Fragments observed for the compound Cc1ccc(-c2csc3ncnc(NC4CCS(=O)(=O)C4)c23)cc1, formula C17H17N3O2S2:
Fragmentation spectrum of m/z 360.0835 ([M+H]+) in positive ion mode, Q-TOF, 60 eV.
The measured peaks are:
Tall (over 30%): 181.0890	225.0484 [C13H9N2S+]	241.0801	242.0787	268.0908 [C15H14N3S+]
Medium (5 to 30%): 154.0659	180.0815	182.0855	200.0503	214.0655	224.0451	266.0745 [C15H12N3S+]
